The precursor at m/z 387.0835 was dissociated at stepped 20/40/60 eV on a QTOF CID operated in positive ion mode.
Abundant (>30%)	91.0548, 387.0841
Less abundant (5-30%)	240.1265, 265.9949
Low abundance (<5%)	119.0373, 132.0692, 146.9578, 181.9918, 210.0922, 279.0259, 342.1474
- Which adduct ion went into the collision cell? [M+H]+
- How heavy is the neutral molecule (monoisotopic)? 386.0759
- Provide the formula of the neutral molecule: C19H18N2O3S2
- What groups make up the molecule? amide; aniline nitrogen; sulfonamide; benzene ring; thiophene
- Elucidated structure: CN(Cc1ccccc1)C(=O)c1ccc(NS(=O)(=O)c2cccs2)cc1
